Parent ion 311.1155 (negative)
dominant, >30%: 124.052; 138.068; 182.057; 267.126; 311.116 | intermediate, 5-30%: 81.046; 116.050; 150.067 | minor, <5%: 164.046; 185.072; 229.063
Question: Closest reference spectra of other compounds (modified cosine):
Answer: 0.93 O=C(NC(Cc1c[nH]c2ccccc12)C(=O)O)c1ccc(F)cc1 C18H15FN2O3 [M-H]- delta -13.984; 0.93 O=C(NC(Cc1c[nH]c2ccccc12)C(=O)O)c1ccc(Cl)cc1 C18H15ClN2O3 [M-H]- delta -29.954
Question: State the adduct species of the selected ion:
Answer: [M-H]-
Question: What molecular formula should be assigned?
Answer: C16H16N4O3
Question: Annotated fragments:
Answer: 267.126 C15H15N4O-, 182.057 C7H8N3O3-, 150.067 C7H8N3O-, 138.068 C6H8N3O-, 124.052 C5H6N3O-
Question: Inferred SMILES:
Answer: C(Cc1c[nH]c2ccccc12)(NC(=O)c1cc(C)[nH]n1)C(=O)O
Question: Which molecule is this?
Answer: 3-(1H-indol-3-yl)-2-[(5-methyl-1H-pyrazol-3-yl)formamido]propanoic acid
Question: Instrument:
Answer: Bruker timsTOF Pro 2
Question: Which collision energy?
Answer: 20 eV
Question: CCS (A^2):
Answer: 176.2
